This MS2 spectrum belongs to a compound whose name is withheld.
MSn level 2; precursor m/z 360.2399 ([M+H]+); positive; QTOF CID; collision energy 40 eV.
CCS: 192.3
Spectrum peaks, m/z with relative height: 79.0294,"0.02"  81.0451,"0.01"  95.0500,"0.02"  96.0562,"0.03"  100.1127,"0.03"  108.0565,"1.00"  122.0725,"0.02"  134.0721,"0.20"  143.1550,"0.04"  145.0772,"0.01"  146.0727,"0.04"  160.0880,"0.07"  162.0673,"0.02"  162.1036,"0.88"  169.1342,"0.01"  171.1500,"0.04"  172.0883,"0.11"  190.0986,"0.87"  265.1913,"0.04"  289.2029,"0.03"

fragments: 265.1913 C15H25N2O2+, 190.0986 C10H12N3O+, 172.0883 C10H10N3+, 171.1500 C9H19N2O+, 162.1036 C9H12N3+, 160.0880 C9H10N3+, 134.0721 C7H8N3+, 108.0565 C5H6N3+
formula: C19H29N5O2
rdbe: 8
groups: amide, lactam, aniline nitrogen, piperidine, piperazine
smiles: CC(C)CN1CCN(C(=O)C2CCN(c3cnccn3)CC2)C(C)C1=O
